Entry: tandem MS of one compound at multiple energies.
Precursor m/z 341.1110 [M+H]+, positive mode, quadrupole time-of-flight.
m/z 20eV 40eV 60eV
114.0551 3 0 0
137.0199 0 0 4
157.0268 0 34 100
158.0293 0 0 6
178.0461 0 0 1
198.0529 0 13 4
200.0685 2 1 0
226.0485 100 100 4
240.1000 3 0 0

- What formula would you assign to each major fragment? 226.0485 C11H7F3NO+; 198.0529 C10H7F3N+
- Neutral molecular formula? C16H15F3N2O3
- Translate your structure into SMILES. C1CC1N(CC(=O)O)C(=O)c1cc2cc(C(F)(F)F)ccc2n1C
